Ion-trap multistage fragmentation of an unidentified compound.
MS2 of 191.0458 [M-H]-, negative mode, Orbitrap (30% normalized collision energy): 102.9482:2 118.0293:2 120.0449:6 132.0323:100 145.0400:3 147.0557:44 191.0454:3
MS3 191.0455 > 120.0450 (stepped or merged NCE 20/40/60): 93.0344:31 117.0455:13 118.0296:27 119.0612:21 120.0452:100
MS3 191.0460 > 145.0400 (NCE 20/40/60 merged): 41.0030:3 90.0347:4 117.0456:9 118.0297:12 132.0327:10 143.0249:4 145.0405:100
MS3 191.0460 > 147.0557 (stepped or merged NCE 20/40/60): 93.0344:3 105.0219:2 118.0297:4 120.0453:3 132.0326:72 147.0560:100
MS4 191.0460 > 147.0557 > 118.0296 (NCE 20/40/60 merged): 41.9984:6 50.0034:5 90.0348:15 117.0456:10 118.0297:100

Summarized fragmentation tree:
C9H7N2O3- -(CH2O2)-> C8H5N2O-
C9H7N2O3- -(CO2)-> C8H7N2O- -(CH3N)-> C7H4NO-
1. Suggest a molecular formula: C9H8N2O3
2. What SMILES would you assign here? Cn1ncc2cc(C(=O)O)cc(O)c21
